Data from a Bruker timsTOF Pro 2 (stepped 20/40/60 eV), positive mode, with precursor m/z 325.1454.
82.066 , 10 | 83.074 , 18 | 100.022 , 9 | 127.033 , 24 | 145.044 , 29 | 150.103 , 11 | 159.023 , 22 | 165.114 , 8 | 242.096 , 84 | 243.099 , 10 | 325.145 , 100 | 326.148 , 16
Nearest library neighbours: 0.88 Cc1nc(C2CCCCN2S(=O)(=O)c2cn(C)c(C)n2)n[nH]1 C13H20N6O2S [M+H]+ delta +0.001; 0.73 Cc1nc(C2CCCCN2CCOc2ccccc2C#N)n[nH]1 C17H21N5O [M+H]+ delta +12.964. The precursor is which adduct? [M+H]+. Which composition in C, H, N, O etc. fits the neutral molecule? C13H20N6O2S. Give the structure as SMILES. C1(c2n[nH]c(C)n2)CCCCN1S(=O)(=O)c1cn(CC)cn1.
